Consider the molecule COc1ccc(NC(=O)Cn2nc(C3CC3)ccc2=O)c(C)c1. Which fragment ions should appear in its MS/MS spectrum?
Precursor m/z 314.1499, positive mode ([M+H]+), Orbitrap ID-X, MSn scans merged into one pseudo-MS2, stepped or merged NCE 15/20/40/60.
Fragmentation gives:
strong (>30%): 149.0707 177.0658
medium (5-30%): 65.0385 66.0463 67.0415 77.0385 92.0494 93.0572 94.0650 120.0442 121.0520
weak (<5%): 53.0385 67.0541 80.0130 95.0490 122.0598
